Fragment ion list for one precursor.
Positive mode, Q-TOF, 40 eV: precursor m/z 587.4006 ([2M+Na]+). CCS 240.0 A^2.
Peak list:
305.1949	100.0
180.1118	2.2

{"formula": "C14H26N4O2", "smiles": "C(NC(N)=O)C1CCCN(C(=O)NC2CCCCC2)C1"}
